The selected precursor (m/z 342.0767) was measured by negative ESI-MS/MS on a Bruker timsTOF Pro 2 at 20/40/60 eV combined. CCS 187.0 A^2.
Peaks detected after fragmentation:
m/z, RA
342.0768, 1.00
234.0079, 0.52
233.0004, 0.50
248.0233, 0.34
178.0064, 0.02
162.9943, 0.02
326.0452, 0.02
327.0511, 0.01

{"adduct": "[M-H]-", "formula": "C16H14ClN5O2", "groups": "amide, methoxy, benzene ring, pyrazole, pyrimidine, aryl chloride", "smiles": "COc1ccc(Cl)cc1-c1cc(NC(=O)c2ccnc(C)n2)[nH]n1"}
